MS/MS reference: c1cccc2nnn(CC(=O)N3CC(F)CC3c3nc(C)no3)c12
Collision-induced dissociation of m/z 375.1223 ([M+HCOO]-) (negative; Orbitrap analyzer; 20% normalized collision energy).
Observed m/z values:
over 30%: 44.9978, 329.1169 [C15H14FN6O2-]
5 to 30%: 41.9982 [CNO-], 118.0408 [C6H4N3-], 158.0357 [C8H4N3O-], 215.1300, 225.0780 [C12H9N4O-]
